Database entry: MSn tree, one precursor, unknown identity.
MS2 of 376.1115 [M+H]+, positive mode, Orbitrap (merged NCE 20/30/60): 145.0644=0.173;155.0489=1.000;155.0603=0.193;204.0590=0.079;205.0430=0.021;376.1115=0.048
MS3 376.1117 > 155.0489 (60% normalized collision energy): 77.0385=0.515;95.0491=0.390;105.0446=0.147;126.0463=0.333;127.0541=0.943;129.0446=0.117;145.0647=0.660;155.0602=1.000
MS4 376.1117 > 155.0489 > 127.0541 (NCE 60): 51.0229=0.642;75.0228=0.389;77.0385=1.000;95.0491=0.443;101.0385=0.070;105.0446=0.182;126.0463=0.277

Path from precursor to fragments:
C21H18N3O2S+ -(C10H11N3OS)-> C11H7O+ -(CO)-> C10H7+
1. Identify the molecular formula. C21H17N3O2S
2. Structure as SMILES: O=C(NCCNC(=O)c1cccc2ccccc12)c1nc2ccccc2s1
